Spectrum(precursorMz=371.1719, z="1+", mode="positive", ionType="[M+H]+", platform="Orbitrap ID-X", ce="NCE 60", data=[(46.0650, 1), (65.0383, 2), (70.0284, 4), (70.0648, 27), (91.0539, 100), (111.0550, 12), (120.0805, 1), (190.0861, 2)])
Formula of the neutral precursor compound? C19H22N4O4
Proposed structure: Cc1nccc(OC2CCN(C(=O)CNC(=O)OCc3ccccc3)C2)n1
